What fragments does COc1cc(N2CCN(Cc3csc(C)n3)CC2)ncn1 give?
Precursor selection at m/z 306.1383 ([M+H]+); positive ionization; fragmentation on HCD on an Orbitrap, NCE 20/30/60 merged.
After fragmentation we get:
44.979 : 5
70.995 : 47
109.076 : 2
111.055 : 35
112.021 : 40
130.032 : 6
137.071 : 3
152.082 : 100
155.064 : 3
178.098 : 8
193.108 : 3
263.096 : 4
306.138 : 59
